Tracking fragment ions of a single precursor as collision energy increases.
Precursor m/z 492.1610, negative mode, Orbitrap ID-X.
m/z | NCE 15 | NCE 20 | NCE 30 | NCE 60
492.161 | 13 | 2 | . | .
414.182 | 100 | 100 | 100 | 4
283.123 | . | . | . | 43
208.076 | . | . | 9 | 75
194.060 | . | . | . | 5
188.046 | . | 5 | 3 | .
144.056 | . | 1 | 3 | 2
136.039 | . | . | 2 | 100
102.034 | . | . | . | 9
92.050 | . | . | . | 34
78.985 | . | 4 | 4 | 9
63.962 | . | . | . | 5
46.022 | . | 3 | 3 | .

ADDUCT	[M-H]-
FORMULA	C26H27N3O5S
SMILES	CS(=O)(=O)N(Cc1ccccc1)c1ccccc1C(=O)Nc1ccccc1C(=O)N1CCOCC1
